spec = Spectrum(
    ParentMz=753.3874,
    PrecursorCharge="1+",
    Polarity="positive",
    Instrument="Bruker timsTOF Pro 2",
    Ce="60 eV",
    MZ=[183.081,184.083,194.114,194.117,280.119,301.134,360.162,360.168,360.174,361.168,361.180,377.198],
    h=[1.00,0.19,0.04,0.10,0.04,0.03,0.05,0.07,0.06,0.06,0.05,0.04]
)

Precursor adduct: [2M+H]+. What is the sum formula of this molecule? C22H24N4O2. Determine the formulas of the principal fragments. 377.198 C22H25N4O2+; 361.168 C21H21N4O2+; 301.134 C20H17N2O+; 183.081 C13H11O+. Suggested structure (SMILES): Cn1cc(C2NC(=O)CCC2NCc2cccc(Oc3ccccc3)c2)cn1. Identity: (5R,6S)-6-(1-methyl-1H-pyrazol-4-yl)-5-{[(3-phenoxyphenyl)methyl]amino}piperidin-2-one.
